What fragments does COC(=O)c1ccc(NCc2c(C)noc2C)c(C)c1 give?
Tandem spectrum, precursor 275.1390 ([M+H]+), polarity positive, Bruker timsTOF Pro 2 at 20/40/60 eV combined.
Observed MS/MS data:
82.0655  21 C5H8N+
106.0658  14 C7H8N+
107.0730  9 C7H9N+
110.0609  87 C6H8NO+
134.0610  50 C8H8NO+
156.0819  8
157.0884  11
166.0872  50 C9H12NO2+
178.0874  8 C10H12NO2+
216.1022  6
243.1136  100 C14H15N2O2+
275.1398  16 C15H19N2O3+
